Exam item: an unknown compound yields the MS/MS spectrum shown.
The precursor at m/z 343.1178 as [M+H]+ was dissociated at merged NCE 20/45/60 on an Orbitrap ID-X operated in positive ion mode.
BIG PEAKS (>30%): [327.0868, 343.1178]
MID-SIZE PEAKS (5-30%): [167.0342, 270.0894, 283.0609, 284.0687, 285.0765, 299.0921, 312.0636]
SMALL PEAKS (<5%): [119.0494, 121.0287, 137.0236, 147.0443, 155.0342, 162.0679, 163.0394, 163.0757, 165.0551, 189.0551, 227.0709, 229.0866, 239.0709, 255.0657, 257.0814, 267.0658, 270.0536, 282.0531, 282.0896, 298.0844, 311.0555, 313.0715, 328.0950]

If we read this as [M+H]+, the neutral should be 343.1178 - 1.0073 = 342.1105 Da.
Q: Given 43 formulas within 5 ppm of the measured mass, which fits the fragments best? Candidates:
C19H18O6 +0.5 ppm, 99%
C17H20F2O3S +1.2 ppm, 96%
C7H18F4N6O3S +2.3 ppm, 92%
Top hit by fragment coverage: C19H18O6 [+0.5 ppm, RDBE 11]
Here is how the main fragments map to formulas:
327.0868 C18H15O6+, loss of CH4
312.0636 C17H12O6+, loss of C2H7
299.0921 C17H15O5+, loss of C2H4O
285.0765 C16H13O5+, loss of C3H6O
284.0687 C16H12O5+, loss of C3H7O
283.0609 C16H11O5+, loss of C3H8O
270.0894 C16H14O4+, loss of C3H5O2
This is 5,7,3',4'-Tetramethoxyflavone (C19H18O6): COc1cc(OC)c2c(=O)cc(-c3ccc(OC)c(OC)c3)oc2c1
Classify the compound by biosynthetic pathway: Shikimates and Phenylpropanoids > Flavonoids
